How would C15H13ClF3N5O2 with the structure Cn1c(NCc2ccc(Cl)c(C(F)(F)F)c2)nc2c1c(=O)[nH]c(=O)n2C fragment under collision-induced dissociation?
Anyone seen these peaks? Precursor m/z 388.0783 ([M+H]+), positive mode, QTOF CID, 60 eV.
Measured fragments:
195.0753,13; 194.0678,37; 193.0034,100; 180.0520,9; 158.0345,24; 152.0694,33; 143.0062,18; 124.0748,19; 123.0670,26; 97.0637,13; 96.0564,12; 82.0530,18
Collision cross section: 182.3
